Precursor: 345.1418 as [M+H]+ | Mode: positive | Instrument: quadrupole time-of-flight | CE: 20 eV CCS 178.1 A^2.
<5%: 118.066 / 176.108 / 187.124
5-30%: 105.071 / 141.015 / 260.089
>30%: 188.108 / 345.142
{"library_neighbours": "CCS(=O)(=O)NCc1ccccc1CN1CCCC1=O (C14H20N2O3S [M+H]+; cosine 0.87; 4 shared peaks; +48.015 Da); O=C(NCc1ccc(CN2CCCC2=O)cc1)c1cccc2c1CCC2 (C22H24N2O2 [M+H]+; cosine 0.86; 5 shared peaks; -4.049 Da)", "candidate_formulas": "C22H20N2S (-0.6 ppm), C19H18F2N2O2 (+2.6 ppm), C11H17FN8O4 (-3.4 ppm); 70 CHNOPSFCl formulas within 10 ppm", "formula": "C19H18F2N2O2", "fragments": "260.089 C15H12F2NO+; 141.015 C7H3F2O+", "smiles": "O=C(NCc1ccccc1CN1CCCC1=O)c1cccc(F)c1F"}
